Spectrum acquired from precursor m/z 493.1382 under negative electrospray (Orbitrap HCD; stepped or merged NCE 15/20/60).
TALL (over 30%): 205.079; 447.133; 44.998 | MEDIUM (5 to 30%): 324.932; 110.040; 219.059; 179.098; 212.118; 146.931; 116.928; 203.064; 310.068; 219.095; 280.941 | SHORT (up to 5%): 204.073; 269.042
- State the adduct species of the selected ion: [M+HCOO]-
- what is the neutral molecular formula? C21H25FN4O2S2
- SMILES: c1(-c2n[nH]c(C)c2C)c(C)sc(C)c1S(=O)(=O)N1CCN(c2ccccc2F)CC1
- Which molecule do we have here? 1-{[4-(3,4-DIMETHYL-1H-PYRAZOL-5-YL)-2,5-DIMETHYLTHIOPHEN-3-YL]SULFONYL}-4-(2-FLUOROPHENYL)PIPERAZINE
